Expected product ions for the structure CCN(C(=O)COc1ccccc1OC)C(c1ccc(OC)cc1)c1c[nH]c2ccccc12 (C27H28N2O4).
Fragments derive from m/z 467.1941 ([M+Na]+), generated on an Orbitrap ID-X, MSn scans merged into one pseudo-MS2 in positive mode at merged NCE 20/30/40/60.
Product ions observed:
[192.0807] 14.1 | [193.0885] 4.5 | [221.0835] 6.9 | [232.0944] 100.0 | [236.1068] 16.6 | [467.1959] 2.9
